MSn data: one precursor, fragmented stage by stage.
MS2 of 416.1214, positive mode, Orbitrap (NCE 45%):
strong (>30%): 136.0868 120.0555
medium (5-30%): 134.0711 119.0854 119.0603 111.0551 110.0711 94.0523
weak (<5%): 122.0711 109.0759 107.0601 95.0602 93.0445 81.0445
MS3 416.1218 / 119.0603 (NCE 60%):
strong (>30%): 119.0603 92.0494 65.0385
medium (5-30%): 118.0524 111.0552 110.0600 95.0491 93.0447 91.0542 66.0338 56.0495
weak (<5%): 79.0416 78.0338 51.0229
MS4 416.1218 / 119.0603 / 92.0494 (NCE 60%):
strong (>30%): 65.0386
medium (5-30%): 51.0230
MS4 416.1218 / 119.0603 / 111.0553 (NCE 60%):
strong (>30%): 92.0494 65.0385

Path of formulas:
C21H17F3N3O3+, minus C14H10F3NO3 gives C7H7N2+, minus CHN gives C6H6N+
Question: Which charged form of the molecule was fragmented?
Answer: [M+H]+
Question: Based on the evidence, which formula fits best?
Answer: C21H16F3N3O3
Question: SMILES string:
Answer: O=C1c2cc(-c3ccc(OC(F)(F)F)cc3)ccc2OCCN1Cc1ncccn1
Question: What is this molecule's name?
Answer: Eleclazine
